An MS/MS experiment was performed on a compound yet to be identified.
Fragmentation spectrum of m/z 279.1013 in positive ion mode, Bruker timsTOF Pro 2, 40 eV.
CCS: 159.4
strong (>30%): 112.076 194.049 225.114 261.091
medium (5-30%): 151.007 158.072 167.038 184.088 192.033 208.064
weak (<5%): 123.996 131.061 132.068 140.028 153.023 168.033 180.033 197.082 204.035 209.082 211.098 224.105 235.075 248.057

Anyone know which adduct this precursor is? [M+H]+
MONOISOTOPIC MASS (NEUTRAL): 278.0934
Q: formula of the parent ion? C13H16ClN4O+
Formula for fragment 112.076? C6H10NO+
Which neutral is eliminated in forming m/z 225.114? ClH3O
Formula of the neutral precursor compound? C13H15ClN4O
Functional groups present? lactam; aniline nitrogen; nitrile; pyridine; aryl chloride
Structural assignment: Cc1nc(N2CCC(=O)N(C)CC2)c(Cl)cc1C#N
